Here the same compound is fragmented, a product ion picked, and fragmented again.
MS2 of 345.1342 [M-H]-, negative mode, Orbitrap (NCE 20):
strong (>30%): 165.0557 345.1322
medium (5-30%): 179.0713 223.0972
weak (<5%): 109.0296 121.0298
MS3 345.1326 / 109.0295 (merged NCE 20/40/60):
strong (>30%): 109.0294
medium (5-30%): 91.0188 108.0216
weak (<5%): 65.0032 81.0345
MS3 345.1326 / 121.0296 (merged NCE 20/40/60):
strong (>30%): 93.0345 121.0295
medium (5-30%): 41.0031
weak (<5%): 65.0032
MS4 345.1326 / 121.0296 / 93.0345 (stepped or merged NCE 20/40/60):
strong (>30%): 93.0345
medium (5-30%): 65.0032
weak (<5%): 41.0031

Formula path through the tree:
C19H21O6-, minus C13H16O4 gives C6H5O2-
C19H21O6-, minus C12H16O4 gives C7H5O2-, minus CO gives C6H5O-
Question: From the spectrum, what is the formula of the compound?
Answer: C19H22O6
Question: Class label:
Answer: Linear diarylheptanoids
Question: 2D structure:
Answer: O=C(CCc1ccc(O)c(O)c1)CCC(O)Cc1ccc(O)c(O)c1
